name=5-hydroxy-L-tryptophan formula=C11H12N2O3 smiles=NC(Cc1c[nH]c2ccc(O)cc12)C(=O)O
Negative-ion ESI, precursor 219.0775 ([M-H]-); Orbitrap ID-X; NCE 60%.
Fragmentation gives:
m/z 74.0242 (38.0);
m/z 104.0501 (18.5);
m/z 124.0161 (40.5);
m/z 131.0371 (59.8);
m/z 132.0450 (100.0);
m/z 144.0450 (87.0);
m/z 157.0522 (16.1)
